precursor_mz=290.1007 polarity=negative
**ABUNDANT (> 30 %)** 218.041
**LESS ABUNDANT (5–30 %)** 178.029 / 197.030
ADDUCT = [M-H]-
CANDIDATE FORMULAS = C13H16F3NO3 (-0.9 ppm), C11H21N3O2S2 (+1.6 ppm), C8H17ClF3N5O (+2.1 ppm), C6H16F3N7OS (-3.2 ppm), C10H17F4NO4 (-4.8 ppm); 31 CHNOPSFCl formulas within 10 ppm
FORMULA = C13H16F3NO3
PRECURSOR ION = C13H15F3NO3-
GROUPS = amide; alcohol; benzene ring; trifluoromethyl
NAME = 4-[(2S)-2-hydroxybutoxy]-N-(2,2,2-trifluoroethyl)benzamide
SMILES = CCC(O)COc1ccc(C(=O)NCC(F)(F)F)cc1
INSTRUMENT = Bruker timsTOF Pro 2
COLLISION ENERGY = 20 eV
CCS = 184.9
